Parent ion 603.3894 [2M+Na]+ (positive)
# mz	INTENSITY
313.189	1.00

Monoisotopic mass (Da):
290.1994
Elemental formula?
C17H26N2O2
Assign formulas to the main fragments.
313.189 C17H26N2NaO2+
Which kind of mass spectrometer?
Bruker timsTOF Pro 2
CE:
20 eV
Collision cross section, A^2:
247.6
